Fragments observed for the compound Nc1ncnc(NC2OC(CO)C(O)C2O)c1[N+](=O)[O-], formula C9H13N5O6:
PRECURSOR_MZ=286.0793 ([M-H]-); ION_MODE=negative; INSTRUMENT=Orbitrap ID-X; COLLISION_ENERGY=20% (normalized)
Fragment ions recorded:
mz,intensity,formula
68.025,9,
80.025,12,C3H2N3-
92.025,25,C4H2N3-
96.020,7,C3H2N3O-
107.036,55,C4H3N4-
123.031,14,C4H3N4O-
134.047,43,C5H4N5-
138.042,100,C4H4N5O-
150.042,41,C5H4N5O-
154.037,48,C4H4N5O2-
196.047,41,C6H6N5O3-
286.078,9,C9H12N5O6-
